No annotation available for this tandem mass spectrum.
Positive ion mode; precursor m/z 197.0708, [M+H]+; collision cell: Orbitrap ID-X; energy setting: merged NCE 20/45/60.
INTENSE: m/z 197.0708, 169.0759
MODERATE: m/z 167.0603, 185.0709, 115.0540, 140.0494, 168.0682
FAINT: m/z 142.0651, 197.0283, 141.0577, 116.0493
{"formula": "C12H8N2O", "name": "9H-pyrido[3,4-b]indole-1-carbaldehyde", "smiles": "O=Cc1nccc2c1[nH]c1ccccc12"}
